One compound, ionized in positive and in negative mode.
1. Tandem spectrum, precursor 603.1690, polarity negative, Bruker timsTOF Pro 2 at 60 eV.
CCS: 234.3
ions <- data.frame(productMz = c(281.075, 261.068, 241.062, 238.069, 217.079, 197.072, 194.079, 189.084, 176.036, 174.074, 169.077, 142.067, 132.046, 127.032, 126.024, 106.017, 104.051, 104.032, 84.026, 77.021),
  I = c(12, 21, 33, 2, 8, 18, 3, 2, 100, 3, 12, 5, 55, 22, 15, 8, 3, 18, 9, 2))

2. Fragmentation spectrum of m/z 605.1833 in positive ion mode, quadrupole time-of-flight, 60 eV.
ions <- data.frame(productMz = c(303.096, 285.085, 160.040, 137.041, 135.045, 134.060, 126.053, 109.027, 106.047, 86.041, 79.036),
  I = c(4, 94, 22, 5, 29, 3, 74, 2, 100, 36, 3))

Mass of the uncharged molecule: 302.0881 from 603.1690 as [2M-H]-; 302.0880 from 605.1833 as [2M+H]+.
Q: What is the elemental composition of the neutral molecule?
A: C13H13F3N2O3
Q: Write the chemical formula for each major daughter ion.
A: from the [2M+H]+ precursor, 303.096 C13H14F3N2O3+, 126.053 C4H7F3N+, 106.047 C4H6F2N+, 86.041 C4H5FN+
Q: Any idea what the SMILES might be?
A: O=C(NCc1cccc(C(=O)O)c1)NC1CC1C(F)(F)F
